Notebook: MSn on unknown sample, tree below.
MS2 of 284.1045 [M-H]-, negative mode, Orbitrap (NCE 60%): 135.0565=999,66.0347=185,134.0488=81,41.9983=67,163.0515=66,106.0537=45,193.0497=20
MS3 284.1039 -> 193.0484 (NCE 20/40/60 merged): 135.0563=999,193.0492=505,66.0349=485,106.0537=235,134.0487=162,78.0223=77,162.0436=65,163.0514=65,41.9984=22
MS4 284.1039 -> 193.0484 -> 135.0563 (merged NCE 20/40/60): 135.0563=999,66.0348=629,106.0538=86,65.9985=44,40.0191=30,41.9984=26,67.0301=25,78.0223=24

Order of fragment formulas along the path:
C15H14N3O3- -(C7H7)-> C8H7N3O3- -(CNO2)-> C7H7N2O-
Q: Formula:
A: C15H15N3O3
Q: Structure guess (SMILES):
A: O=C(NOCc1ccccc1)c1cnc(C2CC2)[nH]c1=O
Q: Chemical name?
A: N-(benzyloxy)-2-cyclopropyl-6-oxo-1,6-dihydropyrimidine-5-carboxamide
